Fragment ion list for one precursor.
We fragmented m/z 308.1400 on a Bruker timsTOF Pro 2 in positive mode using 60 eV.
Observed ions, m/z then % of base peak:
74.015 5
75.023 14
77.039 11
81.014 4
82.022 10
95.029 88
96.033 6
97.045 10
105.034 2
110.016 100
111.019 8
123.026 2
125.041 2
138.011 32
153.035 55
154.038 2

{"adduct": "[M+H]+", "neutral_mass": "307.1332", "precursor_ion": "C15H19FN3O3+", "fragments": "153.035 C8H6FO2+; 97.045 C6H6F+; 95.029 C6H4F+; 82.022 C5H3F+; 81.014 C5H2F+; 77.039 C6H5+; 75.023 C6H3+", "diagnostic_ions": "77.039 = phenyl", "formula": "C15H18FN3O3", "rdbe": "8", "groups": "amide; methoxy; urea; benzene ring; piperidine; aryl fluoride", "smiles": "COc1ccc(F)cc1C(=O)N1CCC2C(C1)NC(=O)N2C"}
